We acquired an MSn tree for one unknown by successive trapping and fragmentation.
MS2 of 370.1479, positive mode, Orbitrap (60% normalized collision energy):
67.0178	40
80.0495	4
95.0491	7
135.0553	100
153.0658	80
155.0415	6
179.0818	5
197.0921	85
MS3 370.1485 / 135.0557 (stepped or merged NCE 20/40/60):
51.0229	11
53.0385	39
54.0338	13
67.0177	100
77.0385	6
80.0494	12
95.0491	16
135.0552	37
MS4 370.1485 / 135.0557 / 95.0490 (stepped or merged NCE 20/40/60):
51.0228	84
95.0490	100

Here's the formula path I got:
C16H19F3N5O2+, minus C9H12F3N3O gives C7H7N2O+, minus CN2 gives C6H7O+
{"adduct": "[M+H]+", "formula": "C16H18F3N5O2", "smiles": "CC1Cc2c(C(=O)N3CCc4[nH]nc(C(F)(F)F)c4C3)n[nH]c2C(C)O1"}
